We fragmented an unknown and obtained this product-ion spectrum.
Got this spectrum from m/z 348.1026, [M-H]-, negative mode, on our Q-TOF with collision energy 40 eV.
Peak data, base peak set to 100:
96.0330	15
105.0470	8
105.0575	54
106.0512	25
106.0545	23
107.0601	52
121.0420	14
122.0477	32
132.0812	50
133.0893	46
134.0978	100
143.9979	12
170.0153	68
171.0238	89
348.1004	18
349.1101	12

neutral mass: 349.1096
formula: C16H19N3O4S
rdbe: 9
groups: carboxylic acid; aniline nitrogen; sulfonamide; benzene ring; imidazole
smiles: CN(c1cccc(CCC(=O)O)c1)S(=O)(=O)c1cnc2n1CCC2
